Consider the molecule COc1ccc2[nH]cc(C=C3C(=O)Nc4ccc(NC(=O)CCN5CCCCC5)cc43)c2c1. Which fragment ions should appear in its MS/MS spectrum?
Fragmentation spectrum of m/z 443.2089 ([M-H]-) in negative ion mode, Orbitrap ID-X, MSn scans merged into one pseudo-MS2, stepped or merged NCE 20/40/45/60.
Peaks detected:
MAJOR [above 30% of base peak] | 289.0846	316.0713 [C18H10N3O3-]	443.2073 [C26H27N4O3-]
MODERATE [5-30%] | 41.9983 [CNO-]	132.0454 [C8H6NO-]	288.0769 [C17H10N3O2-]	301.0971 [C19H13N2O2-]	302.1046 [C19H14N2O2-]
